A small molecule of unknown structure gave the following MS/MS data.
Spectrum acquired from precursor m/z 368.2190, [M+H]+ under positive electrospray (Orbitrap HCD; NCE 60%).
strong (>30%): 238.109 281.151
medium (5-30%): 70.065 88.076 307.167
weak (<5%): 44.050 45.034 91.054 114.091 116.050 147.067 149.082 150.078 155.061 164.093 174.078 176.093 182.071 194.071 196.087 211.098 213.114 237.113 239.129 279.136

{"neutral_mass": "367.2121", "precursor_ion": "C19H26N7O+", "fragments": "281.151 C15H17N6+; 238.109 C13H12N5+; 70.065 C4H8N+", "formula": "C19H25N7O", "rdbe": "11", "groups": "alcohol; tertiary amine; aniline nitrogen; benzene ring; piperazine; pyrazole; pyrimidine", "smiles": "Cc1ccccc1Nc1nc(N2CCN(CCO)CC2)nc2c1cnn2C"}
